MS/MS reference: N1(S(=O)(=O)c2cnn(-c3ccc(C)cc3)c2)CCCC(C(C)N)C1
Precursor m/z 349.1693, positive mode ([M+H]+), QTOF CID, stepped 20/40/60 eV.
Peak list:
>30% | 118.066 128.062 129.070 157.077 [C10H9N2+] 221.038 [C10H9N2O2S+] 264.080 [C12H14N3O2S+] 332.144 [C17H22N3O2S+] 349.170 [C17H25N4O2S+]
Collision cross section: 190.6
